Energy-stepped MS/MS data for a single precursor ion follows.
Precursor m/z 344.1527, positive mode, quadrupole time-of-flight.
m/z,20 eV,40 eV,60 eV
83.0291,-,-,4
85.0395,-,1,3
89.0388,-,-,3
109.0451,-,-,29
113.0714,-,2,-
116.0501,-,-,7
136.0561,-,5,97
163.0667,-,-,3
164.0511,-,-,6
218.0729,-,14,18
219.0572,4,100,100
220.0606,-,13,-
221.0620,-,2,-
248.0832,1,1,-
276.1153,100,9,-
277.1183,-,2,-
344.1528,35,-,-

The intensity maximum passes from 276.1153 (C14H15FN3O2+) at low energy to 219.0572 (C11H8FN2O2+) at high energy.
{"adduct": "[M+H]+", "fragments": "276.1153 C14H15FN3O2+, 219.0572 C11H8FN2O2+, 218.0729 C11H9FN3O+, 109.0451 C7H6F+", "formula": "C17H18FN5O2", "smiles": "Cc1ccc(F)c(-n2cc(O)c(C(=O)NCCCn3ccnc3)n2)c1"}
